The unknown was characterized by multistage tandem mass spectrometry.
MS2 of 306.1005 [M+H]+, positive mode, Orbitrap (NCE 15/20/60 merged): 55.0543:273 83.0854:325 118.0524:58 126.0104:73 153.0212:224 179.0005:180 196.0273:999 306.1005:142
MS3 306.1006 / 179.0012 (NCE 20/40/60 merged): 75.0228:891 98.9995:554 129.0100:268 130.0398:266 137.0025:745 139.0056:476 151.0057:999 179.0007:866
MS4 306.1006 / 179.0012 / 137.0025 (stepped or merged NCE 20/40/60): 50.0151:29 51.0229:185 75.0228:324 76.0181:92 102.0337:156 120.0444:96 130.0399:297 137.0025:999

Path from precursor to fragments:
C15H17ClN3O2+, minus C7H13NO gives C8H4ClN2O+, minus CNO gives C7H4ClN+
1. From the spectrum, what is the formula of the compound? C15H16ClN3O2
2. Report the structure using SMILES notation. O=C(Nc1nnc(-c2ccccc2Cl)o1)C1CCCCC1
